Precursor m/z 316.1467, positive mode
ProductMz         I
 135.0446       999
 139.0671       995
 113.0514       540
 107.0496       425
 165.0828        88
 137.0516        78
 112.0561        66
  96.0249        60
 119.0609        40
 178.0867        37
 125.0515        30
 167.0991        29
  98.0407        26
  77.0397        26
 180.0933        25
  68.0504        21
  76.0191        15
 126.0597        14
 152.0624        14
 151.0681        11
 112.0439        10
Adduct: [M+H]+
Neutral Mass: 315.1383
Formula: C17H18FN3O2
Rdbe: 10
Groups: carboxylic acid, tertiary amine, benzene ring, pyridine, piperazine, aryl fluoride
Smiles: O=C(O)c1ccc(CN2CCN(c3ncccc3F)CC2)cc1
Instrument: Bruker timsTOF Pro 2
Collision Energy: 40 eV
Ccs: 175.4
